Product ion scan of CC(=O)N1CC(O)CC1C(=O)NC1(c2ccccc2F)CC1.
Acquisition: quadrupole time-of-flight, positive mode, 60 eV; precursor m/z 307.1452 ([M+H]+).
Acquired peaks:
m/z 86.0608, Int. 999 C4H8NO+ | m/z 68.0507, Int. 175 C4H6N+ | m/z 133.0453, Int. 64 C9H6F+ | m/z 109.0450, Int. 39 C7H6F+ | m/z 115.0551, Int. 32
m/z 135.0612, Int. 27 C9H8F+
Collision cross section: 166.9
